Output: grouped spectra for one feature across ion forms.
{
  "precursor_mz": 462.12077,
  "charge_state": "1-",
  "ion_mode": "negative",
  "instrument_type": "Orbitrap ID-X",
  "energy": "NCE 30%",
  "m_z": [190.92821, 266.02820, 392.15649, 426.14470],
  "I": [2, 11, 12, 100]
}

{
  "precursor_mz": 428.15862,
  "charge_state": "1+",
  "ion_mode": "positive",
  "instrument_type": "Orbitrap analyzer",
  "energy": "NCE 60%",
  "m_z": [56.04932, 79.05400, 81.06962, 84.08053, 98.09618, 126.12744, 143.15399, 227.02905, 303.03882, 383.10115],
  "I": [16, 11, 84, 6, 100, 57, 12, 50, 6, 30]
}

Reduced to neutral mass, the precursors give 427.1514 from 462.12077 as [M+Cl]-, 427.1513 from 428.15862 as [M+H]+.
FORMULA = C18H23F6N3S
FRAGMENTS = from the [M+Cl]- precursor, 426.14470 C18H22F6N3S-
SMILES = CN(C)C1CCCCC1NC(=S)NCc1cc(C(F)(F)F)cc(C(F)(F)F)c1
